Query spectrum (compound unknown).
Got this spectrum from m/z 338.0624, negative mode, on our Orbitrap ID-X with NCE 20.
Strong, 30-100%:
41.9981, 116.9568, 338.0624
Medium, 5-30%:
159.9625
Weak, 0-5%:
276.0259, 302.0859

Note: [M-H]- assumed; M = 338.0624 + 1.0073 = 339.0697 Da.
Taking C16H18ClNO3S from the 45 candidates at 5 ppm (+0.2 ppm error, RDBE 8).
My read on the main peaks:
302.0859 C16H16NO3S-, loss of hydrogen chloride (ClH)
276.0259 C14H11ClNOS-, loss of C2H6O2
159.9625 C5H3ClNOS-, loss of C11H14O2
116.9568 C4H2ClS-, loss of C12H15NO3
41.9981 CNO-, loss of C15H17ClO2S; cyanate
Fragments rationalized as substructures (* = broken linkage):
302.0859 *c1ccc(C(=O)NCC(OCCO)c2ccc(C)cc2)s1
276.0259 *C(CNC(=O)c1ccc(Cl)s1)c1ccc(C)cc1
159.9625 *NC(=O)c1ccc(Cl)s1
116.9568 *c1ccc(Cl)s1
Structure: C(=O)(NCC(OCCO)c1ccc(C)cc1)c1ccc(Cl)s1 (C16H18ClNO3S).
